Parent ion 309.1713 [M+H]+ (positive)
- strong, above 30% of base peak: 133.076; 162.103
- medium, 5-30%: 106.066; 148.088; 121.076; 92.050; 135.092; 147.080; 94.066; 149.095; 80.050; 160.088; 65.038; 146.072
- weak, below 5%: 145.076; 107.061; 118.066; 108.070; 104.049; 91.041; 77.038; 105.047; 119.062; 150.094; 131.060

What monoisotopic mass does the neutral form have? 308.1637
Formula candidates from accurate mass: C10H22ClFN8 (+0.1 ppm), C18H20N4O (+1.0 ppm), C15H26F2O2S (+6.1 ppm), C13H26FN2O3P (-8.1 ppm); 24 CHNOPSFCl formulas within 10 ppm
Q: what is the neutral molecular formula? C18H20N4O
Looking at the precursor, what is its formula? C18H21N4O+
Fragment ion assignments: 162.103 C9H12N3+, 148.088 C8H10N3+, 135.092 C8H11N2+, 133.076 C8H9N2+, 121.076 C7H9N2+, 106.066 C7H8N+, 92.050 C6H6N+, 80.050 C5H6N+
Structure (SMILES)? Cc1ncc2c(n1)CN(CC(=O)N1CCc3ccccc31)CC2
Which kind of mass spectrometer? Bruker timsTOF Pro 2
Which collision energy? 60 eV
CCS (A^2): 179.1
